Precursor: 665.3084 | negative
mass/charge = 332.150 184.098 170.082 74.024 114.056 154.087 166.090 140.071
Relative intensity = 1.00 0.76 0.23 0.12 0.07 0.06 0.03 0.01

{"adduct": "[2M-H]-", "neutral_mass": "333.1576", "formula": "C18H23NO5", "smiles": "C1OCCC2(C(=O)O)CN(C(=O)COCCc3ccccc3)CC12", "instrument": "Bruker timsTOF Pro 2", "collision_energy": "60 eV", "ccs": "266.3"}
